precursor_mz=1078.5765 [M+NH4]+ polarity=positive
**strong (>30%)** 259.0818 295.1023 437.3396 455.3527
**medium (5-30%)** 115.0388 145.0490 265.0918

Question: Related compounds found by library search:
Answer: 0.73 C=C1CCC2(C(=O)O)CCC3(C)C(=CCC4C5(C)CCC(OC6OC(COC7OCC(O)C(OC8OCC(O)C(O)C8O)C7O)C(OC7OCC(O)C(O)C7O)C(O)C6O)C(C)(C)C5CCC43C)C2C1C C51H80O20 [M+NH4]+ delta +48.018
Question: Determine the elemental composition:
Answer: C52H84O22
Question: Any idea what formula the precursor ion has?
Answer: C52H88NO22+
Question: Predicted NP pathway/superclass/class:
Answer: Terpenoids > Triterpenoids
Question: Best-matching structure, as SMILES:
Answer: O1C(CO)C(O)C(O)C(O)C1OC1C(OC2CCC3(C)C(CCC4(C)C3CCC35OCC6(CCC(C)(C=O)CC63)C(O)CC45C)C2(C)C)OCC(OC2OC(CO)C(O)C(O)C2OC2OCC(O)C(O)C2O)C1O
Question: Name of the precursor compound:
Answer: Ardisiacrispin A
Question: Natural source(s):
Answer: Cyclamen coum, Ardisia crenata, Cyclamen repandum, Cyclamen mirabile and others
Question: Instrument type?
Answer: Orbitrap ID-X
Question: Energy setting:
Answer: 20% (normalized)
